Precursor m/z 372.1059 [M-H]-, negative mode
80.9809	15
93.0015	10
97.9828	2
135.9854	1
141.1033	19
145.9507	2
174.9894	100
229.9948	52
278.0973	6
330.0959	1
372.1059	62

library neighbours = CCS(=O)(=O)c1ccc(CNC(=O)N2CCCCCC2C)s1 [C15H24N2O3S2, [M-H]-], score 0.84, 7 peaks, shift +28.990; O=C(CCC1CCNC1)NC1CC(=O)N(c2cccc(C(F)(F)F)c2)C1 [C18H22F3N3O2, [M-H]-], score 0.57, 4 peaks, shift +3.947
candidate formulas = C15H23N3O4S2 (+0.5 ppm), C21H13F2N5 (-1.9 ppm), C15H21ClFN5OS (-2.0 ppm), C15H17F6NO3 (+5.1 ppm), C19H19NO7 (-8.0 ppm); 106 CHNOPSFCl formulas within 10 ppm
formula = C15H23N3O4S2
smiles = CCS(=O)(=O)c1ccc(CNC(=O)N2CCCN(C(C)=O)CC2)s1
instrument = Bruker timsTOF Pro 2
collision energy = stepped 20/40/60 eV
ccs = 190.1
